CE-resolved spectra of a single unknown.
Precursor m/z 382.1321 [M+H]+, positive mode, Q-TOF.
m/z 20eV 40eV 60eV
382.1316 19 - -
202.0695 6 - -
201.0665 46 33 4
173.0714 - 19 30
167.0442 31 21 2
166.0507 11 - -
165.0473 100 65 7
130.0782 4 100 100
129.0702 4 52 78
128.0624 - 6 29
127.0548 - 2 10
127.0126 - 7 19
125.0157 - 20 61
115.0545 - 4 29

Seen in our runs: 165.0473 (C10H10Cl+) tops the low-energy scan, 130.0782 (C10H10+) tops the high-energy scan.
1. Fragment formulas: 201.0665 C11H9N2O2+; 173.0714 C10H9N2O+; 165.0473 C10H10Cl+; 130.0782 C10H10+; 129.0702 C10H9+; 128.0624 C10H8+; 127.0548 C10H7+; 125.0157 C7H6Cl+
2. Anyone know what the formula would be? C21H20ClN3O2
3. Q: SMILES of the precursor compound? O=C(CCc1nc2ccccc2c(=O)[nH]1)NC(c1ccc(Cl)cc1)C1CC1
